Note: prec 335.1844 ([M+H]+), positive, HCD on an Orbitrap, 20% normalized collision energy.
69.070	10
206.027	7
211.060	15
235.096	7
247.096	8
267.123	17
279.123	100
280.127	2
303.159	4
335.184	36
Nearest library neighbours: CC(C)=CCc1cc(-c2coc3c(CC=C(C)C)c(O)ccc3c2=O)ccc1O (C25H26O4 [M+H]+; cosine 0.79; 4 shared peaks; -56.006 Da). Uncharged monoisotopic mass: 334.1780. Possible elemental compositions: C14H27ClN4O3 (-0.1 ppm), C13H19FN10 (-2.1 ppm), C19H26O5 (-2.7 ppm), C15H22F4N4 (-2.8 ppm); 14 CHNOPSFCl formulas within 5 ppm. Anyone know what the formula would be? C19H26O5. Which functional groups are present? ester; methoxy; benzene ring. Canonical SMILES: COC(=O)c1c2c(c(OC)c3c1CCC(C)(C)O3)OC(C)(C)CC2.
